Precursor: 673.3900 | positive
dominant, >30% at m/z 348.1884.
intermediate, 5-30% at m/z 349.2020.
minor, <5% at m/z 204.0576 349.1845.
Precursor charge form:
[2M+Na]+
Identify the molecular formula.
C16H27N3O4
Instrument:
Bruker timsTOF Pro 2
Which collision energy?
40 eV
